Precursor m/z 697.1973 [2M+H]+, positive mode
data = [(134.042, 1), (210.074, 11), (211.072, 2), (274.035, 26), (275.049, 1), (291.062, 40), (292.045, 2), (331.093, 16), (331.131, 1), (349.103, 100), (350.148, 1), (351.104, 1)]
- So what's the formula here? C14H18F2N2O4S
- Connectivity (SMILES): c1(S(=O)(=O)NC(C)CO)ccc(C(=O)N2CC(F)C(F)C2)cc1
- What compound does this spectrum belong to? 4-[(3R,4S)-3,4-difluoropyrrolidine-1-carbonyl]-N-(1-hydroxypropan-2-yl)benzene-1-sulfonamide
- MS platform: Bruker timsTOF Pro 2
- Energy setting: 40 eV
- CCS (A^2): 252.6
